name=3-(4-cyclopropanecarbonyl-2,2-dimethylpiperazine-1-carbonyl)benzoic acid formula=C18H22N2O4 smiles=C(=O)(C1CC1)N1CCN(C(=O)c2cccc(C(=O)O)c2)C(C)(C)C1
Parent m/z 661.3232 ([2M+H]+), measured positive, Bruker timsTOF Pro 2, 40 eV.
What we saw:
# mz,I
140.108,2.4
166.125,4.1
191.084,12.8
192.066,12.4
219.077,2.1
245.128,17.0
245.149,7.6
259.109,2.2
263.139,24.5
331.165,100.0
CCS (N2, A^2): 246.7
